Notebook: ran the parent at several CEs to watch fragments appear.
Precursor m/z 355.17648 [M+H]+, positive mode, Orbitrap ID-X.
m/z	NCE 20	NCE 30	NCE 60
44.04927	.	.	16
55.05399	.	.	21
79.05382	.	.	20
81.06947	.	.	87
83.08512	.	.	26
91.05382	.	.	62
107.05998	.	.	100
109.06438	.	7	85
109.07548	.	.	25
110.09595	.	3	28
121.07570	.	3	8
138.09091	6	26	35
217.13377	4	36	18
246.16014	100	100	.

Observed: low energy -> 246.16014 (C14H20N3O+) base peak; high energy -> 107.05998 (C6H7N2+) base peak.
Peak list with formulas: 246.16014 C14H20N3O+, 217.13377 C13H17N2O+, 138.09091 C8H12NO+, 110.09595 C7H12N+, 109.07548 C6H9N2+, 109.06438 C7H9O+, 107.05998 C6H7N2+, 91.05382 C7H7+
Which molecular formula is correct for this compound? C19H22N4O3
Propose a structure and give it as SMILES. Cc1oncc1C(=O)Nc1ccc(NC(=O)C2CC23CCNCC3)cc1
